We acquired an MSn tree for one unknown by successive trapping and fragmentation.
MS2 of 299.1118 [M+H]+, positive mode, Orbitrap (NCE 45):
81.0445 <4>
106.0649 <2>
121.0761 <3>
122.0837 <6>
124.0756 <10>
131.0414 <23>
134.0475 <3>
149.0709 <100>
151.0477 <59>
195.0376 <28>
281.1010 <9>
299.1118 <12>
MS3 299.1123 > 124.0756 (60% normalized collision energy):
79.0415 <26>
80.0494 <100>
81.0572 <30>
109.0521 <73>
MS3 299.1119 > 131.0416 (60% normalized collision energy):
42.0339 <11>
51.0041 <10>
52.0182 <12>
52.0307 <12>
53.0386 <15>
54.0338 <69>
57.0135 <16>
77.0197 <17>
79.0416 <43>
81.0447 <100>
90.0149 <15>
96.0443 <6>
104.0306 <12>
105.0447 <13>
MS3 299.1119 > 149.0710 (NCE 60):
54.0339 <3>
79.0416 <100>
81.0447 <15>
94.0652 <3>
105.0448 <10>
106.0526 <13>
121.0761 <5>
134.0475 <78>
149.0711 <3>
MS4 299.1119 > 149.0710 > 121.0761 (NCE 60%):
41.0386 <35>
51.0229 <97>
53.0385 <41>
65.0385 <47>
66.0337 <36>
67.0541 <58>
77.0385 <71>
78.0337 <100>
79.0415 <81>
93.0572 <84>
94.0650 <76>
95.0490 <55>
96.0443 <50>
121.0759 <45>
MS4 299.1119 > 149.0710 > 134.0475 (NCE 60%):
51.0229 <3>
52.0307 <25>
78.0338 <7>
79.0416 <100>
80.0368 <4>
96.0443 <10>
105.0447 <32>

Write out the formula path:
C13H14F3N4O+ -(C8H9FN2O)-> C5H5F2N2+
C13H14F3N4O+ -(C5H5F3N2)-> C8H9N2O+ -(CO)-> C7H9N2+
C13H14F3N4O+ -(C5H5F3N2)-> C8H9N2O+ -(CH3)-> C7H6N2O+
FORMULA	C13H13F3N4O
SMILES	CCc1ccncc1NC(=O)c1ccn(CC(F)(F)F)n1
